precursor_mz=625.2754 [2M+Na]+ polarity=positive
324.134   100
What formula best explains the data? C16H19N3O3
Which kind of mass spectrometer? Bruker timsTOF Pro 2
CE: 20 eV
CCS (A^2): 244.4
